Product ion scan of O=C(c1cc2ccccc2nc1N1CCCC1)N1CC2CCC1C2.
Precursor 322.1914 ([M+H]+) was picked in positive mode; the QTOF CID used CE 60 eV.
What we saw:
m/e | Relative intensity [%] | label
128.0498 | 100 | C9H6N+
207.0918 | 97 | C14H11N2+
206.0843 | 72 | C14H10N2+
180.0810 | 59 | C13H10N+
181.0775 | 38 | C12H9N2+
197.0716 | 34 | C12H9N2O+
225.1029 | 30 | C14H13N2O+
182.0839 | 20 | C12H10N2+
CCS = 179.4
